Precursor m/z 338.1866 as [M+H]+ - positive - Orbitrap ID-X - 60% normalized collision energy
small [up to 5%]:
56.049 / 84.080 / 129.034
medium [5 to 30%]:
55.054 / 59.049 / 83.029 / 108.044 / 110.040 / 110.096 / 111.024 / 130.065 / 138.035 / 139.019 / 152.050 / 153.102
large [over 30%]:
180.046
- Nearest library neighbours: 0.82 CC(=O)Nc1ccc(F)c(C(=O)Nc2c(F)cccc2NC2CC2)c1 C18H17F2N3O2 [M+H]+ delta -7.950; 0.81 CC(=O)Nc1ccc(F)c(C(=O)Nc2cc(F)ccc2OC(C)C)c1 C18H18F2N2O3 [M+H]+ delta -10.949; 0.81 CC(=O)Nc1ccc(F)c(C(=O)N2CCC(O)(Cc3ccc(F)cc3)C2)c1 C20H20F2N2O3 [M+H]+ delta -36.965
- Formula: C17H24FN3O3
- Substructures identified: amide; alcohol; tertiary amine; benzene ring; piperazine; aryl fluoride
- 2D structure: C(C)(=O)Nc1ccc(F)c(C(=O)N2CCN(C(CC)CO)CC2)c1
